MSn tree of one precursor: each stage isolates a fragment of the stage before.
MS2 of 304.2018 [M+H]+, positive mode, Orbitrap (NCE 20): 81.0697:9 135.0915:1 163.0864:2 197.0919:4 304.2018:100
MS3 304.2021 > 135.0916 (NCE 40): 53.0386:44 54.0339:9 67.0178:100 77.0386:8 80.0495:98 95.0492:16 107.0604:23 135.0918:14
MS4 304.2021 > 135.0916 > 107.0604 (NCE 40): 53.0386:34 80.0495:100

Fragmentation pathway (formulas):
C17H26N3O2+ -(C9H15NO2)-> C8H11N2+ -(C2H4)-> C6H7N2+
1. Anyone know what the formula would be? C17H25N3O2
2. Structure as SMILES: CCn1nc2c(c1C(=O)NCC=CC1CC1)CC(C)OC2C
